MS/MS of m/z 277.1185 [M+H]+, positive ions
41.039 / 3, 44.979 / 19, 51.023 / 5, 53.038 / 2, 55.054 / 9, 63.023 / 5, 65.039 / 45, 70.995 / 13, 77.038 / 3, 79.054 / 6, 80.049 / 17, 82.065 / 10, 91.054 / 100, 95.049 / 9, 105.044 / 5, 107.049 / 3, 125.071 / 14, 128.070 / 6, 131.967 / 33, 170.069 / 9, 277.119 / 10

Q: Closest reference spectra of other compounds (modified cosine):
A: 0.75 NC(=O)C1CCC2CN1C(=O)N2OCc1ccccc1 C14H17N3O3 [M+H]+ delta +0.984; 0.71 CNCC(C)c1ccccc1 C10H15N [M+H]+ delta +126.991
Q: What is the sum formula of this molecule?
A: C14H16N2O4
Q: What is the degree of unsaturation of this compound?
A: 8
Q: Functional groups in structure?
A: carboxylic acid; urea; benzene ring; piperidine
Q: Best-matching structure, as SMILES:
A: C12CCC(C(=O)O)N(C1)C(=O)N2OCc1ccccc1
Q: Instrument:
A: Orbitrap ID-X, MSn scans merged into one pseudo-MS2
Q: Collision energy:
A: merged NCE 20/30/40/60
